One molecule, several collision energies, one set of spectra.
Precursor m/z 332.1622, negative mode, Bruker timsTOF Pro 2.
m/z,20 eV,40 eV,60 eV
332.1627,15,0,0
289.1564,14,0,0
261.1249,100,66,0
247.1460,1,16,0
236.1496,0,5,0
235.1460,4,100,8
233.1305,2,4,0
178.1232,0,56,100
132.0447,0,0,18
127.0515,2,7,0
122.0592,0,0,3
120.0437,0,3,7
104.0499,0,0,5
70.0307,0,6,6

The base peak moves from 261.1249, C14H17N2O3-, at the lowest energy to 178.1232, C11H16NO-, at the highest.
{"adduct": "[M-H]-", "formula": "C17H23N3O4", "smiles": "CC(C)(C)OCc1cccc(NC(=O)CN2CCC(=O)NC2=O)c1"}
